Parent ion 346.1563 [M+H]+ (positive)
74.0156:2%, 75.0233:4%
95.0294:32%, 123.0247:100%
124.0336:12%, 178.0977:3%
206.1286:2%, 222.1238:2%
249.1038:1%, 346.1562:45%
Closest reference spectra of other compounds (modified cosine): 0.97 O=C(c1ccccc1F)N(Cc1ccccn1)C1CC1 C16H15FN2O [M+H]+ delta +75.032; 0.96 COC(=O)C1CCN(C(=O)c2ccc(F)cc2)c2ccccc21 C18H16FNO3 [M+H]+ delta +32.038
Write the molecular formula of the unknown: C18H20FN3O3
What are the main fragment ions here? 178.0977 C9H12N3O+; 124.0336 C7H5FO+; 123.0247 C7H4FO+; 95.0294 C6H4F+; 75.0233 C6H3+
Rings/DBs: 10
Can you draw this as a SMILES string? CCc1ocnc1C(=O)N1CCCN(C(=O)c2ccc(F)cc2)CC1
What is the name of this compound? 1-(5-ethyl-1,3-oxazole-4-carbonyl)-4-(4-fluorobenzoyl)-1,4-diazepane
Instrument: Bruker timsTOF Pro 2
Energy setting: stepped 20/40/60 eV
CCS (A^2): 178.0
